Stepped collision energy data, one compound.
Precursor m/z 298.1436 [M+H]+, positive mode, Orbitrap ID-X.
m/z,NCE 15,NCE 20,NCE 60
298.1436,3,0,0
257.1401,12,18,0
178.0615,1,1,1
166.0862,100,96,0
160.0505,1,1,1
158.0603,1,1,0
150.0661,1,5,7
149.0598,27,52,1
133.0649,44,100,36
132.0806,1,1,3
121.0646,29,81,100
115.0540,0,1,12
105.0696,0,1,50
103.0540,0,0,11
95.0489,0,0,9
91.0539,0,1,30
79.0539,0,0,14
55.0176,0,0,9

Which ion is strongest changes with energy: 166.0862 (C9H12NO2+) at the low end, 121.0646 (C8H9O+) at the high end.
Question: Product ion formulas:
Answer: 257.1401 C16H19NO2+, 166.0862 C9H12NO2+, 149.0598 C9H9O2+, 133.0649 C9H9O+, 121.0646 C8H9O+, 115.0540 C9H7+, 105.0696 C8H9+, 103.0540 C8H7+
Question: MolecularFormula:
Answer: C18H19NO3
Question: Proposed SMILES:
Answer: COc1cccc(CC(=O)NC2c3ccccc3CC2O)c1
